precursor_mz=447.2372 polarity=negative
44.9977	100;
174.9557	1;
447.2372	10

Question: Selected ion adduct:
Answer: [M+HCOO]-
Question: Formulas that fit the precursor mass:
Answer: C17H31FN6O4 (-0.2 ppm), C15H33F3N6OS (+0.3 ppm), C11H32FN10O3P (+2.4 ppm), C24H34O5 (-4.0 ppm); 33 CHNOPSFCl formulas within 5 ppm
Question: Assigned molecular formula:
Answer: C24H34O5
Question: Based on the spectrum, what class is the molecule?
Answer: Steroid lactones
Question: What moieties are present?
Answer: alcohol, steroid-type tetracycle
Question: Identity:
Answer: Gamabufotalin
Question: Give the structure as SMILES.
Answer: CC12CCC(O)CC1CCC1C2C(O)CC2(C)C(c3ccc(=O)oc3)CCC12O
Question: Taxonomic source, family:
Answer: Bufonidae
Question: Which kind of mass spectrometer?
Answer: Orbitrap ID-X
Question: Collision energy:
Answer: NCE 20
